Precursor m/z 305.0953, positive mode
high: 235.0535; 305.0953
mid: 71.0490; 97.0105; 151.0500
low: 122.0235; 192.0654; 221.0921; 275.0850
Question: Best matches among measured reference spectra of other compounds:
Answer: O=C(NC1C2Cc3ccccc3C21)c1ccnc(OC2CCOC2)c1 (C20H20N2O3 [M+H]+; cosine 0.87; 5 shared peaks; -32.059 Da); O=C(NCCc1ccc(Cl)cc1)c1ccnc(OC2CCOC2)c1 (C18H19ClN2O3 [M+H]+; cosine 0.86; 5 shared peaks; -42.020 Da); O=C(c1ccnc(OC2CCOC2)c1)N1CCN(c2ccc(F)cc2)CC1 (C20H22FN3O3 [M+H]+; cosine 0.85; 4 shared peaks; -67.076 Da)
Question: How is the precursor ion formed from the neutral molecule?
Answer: [M+H]+
Question: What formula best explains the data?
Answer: C15H16N2O3S
Question: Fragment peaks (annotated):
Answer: 235.0535 C11H11N2O2S+; 221.0921 C11H13N2O3+; 151.0500 C7H7N2O2+; 97.0105 C5H5S+; 71.0490 C4H7O+
Question: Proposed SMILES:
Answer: O=C(NCc1cccs1)c1ccnc(OC2CCOC2)c1
Question: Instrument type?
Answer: Orbitrap ID-X
Question: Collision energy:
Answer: NCE 20
